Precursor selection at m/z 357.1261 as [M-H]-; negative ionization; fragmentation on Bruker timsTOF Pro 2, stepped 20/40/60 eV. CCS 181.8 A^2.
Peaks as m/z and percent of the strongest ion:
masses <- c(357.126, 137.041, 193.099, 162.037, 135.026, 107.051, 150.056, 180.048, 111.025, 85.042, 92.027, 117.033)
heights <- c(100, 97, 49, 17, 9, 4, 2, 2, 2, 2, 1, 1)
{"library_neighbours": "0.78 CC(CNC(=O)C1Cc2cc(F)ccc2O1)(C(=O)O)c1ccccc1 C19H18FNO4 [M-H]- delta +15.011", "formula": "C19H19FN2O4", "precursor_ion": "C19H18FN2O4-", "fragments": "193.099 C10H13N2O2-; 162.037 C9H5FNO-; 137.041 C8H6FO-; 135.026 C8H4FO-; 107.051 C7H7O-", "smiles": "COc1cccc(C(=O)NCCNC(=O)C2Cc3cc(F)ccc3O2)c1"}
